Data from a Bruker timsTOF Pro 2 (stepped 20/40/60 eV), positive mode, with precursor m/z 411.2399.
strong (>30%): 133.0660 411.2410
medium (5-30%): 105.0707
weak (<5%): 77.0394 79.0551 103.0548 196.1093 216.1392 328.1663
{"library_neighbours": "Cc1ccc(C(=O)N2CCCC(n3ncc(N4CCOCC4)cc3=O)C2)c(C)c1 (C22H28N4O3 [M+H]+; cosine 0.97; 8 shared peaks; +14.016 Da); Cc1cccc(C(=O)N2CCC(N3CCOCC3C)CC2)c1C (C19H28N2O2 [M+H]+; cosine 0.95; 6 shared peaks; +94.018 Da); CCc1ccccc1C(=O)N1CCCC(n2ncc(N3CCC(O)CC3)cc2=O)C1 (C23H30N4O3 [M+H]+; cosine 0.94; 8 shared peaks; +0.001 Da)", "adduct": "[M+H]+", "candidate_formulas": "C20H31FN4O4 (-0.8 ppm), C20H37ClF2N2S (-1.9 ppm), C23H30N4O3 (+2.0 ppm), C17H32F2N4O5 (-3.5 ppm); 66 CHNOPSFCl formulas within 10 ppm", "formula": "C23H30N4O3", "precursor_ion": "C23H31N4O3+", "fragments": "216.1392 C14H18NO+; 196.1093 C9H14N3O2+; 133.0660 C9H9O+; 105.0707 C8H9+", "groups": "amide, alcohol, benzene ring, piperidine", "name": "2-[1-(2,3-dimethylbenzoyl)piperidin-3-yl]-5-(4-hydroxypiperidin-1-yl)-2,3-dihydropyridazin-3-one", "smiles": "c1cc(C)c(C)c(C(=O)N2CCCC(n3ncc(N4CCC(O)CC4)cc3=O)C2)c1"}
